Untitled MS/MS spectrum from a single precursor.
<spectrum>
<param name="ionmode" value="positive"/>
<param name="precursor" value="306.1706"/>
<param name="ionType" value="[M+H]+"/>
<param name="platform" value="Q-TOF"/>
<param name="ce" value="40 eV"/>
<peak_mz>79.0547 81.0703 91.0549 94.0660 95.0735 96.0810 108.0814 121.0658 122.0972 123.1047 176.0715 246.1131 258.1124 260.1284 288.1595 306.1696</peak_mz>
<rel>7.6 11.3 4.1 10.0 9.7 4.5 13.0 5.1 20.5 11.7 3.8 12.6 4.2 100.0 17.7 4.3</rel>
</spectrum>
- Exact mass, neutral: 305.1627
- Formula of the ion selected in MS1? C17H24NO4+
- For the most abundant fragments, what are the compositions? 288.1595 C17H22NO3+, 260.1284 C15H18NO3+, 246.1131 C14H16NO3+, 123.1047 C8H13N+, 122.0972 C8H12N+, 108.0814 C7H10N+, 94.0660 C6H8N+, 81.0703 C6H9+
- Give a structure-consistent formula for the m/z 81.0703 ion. C6H9+
- Losses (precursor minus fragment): H2O (water) to 288.1595
- Which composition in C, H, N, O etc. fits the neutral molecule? C17H23NO4
- Count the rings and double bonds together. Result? 7
- Functional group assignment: carboxylic acid, alcohol, tertiary amine, benzene ring, piperidine, pyrrolidine
- Proposed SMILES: CC1C(O)CC2CCC1N2CCOc1cccc(C(=O)O)c1
